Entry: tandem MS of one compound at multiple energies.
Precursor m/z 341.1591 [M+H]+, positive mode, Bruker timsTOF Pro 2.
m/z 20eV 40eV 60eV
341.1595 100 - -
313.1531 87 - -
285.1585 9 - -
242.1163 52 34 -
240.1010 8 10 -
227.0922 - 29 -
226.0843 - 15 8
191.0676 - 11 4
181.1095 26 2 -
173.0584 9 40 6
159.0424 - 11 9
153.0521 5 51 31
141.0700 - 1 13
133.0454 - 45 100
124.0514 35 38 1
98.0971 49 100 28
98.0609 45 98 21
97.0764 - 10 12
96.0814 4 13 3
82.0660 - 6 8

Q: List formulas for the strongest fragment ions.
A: 226.0843 C12H11F3N+, 181.1095 C8H13N4O+, 173.0584 C9H8F3+, 159.0424 C8H6F3+, 124.0514 C5H6N3O+, 98.0609 C5H8NO+
Q: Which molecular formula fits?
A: C16H19F3N4O
Q: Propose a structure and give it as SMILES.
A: c1(C(F)(F)F)ccc(CCN(CC)C(=O)c2nnn(C)c2C)cc1
Q: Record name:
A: N-ethyl-1,5-dimethyl-N-{2-[4-(trifluoromethyl)phenyl]ethyl}-1H-1,2,3-triazole-4-carboxamide
